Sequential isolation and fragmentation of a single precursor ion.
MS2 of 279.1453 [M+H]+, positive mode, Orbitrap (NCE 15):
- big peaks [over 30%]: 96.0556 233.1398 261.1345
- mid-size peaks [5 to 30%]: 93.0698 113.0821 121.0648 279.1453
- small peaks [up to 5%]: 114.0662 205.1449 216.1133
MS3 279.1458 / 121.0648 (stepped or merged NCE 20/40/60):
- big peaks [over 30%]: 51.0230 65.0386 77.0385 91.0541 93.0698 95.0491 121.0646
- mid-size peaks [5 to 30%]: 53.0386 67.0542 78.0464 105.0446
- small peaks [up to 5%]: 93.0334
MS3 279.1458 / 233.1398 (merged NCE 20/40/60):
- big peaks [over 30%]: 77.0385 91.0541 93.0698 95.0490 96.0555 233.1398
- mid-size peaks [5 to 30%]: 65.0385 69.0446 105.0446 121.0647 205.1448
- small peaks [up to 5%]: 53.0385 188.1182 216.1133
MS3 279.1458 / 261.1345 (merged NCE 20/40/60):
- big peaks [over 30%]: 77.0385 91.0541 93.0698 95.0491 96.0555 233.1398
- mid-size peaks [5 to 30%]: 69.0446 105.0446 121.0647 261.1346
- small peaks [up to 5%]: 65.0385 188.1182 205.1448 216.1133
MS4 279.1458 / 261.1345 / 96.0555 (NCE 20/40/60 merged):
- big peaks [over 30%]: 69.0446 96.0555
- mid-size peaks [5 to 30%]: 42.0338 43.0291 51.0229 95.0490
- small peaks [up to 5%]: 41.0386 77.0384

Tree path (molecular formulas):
C13H19N4O3+, minus C5H10N4O2 gives C8H9O+
C13H19N4O3+, minus CH2O2 gives C12H17N4O+
C13H19N4O3+, minus H2O gives C13H17N4O2+, minus C9H11NO2 gives C4H6N3+
Formula	C13H18N4O3
Smiles	O=C(O)C1(C(=O)NCc2cnn(C)n2)CC2(CCC2)C1
